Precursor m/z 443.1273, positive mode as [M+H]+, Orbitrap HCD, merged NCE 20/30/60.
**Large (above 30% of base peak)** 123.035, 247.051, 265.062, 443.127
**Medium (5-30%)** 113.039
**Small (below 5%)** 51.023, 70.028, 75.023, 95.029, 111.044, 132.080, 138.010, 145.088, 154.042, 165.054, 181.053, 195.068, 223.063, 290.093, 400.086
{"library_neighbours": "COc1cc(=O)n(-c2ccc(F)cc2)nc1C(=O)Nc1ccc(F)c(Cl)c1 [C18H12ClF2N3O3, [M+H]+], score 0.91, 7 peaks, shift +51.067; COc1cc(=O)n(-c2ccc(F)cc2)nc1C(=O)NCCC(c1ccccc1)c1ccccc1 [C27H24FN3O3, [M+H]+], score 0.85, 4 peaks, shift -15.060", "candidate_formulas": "C21H28FO3PS2 (-0.3 ppm), C13H21F6N4O4P (-1.0 ppm), C22H20ClFN4O3 (-1.7 ppm), C15H16F6N6O3 (+2.7 ppm); 154 CHNOPSFCl formulas within 5 ppm", "formula": "C22H20ClFN4O3", "fragments": "247.051 C12H8FN2O3+", "smiles": "COc1cc(=O)n(-c2ccc(F)cc2)nc1C(=O)N1CCN(c2cccc(Cl)c2)CC1"}
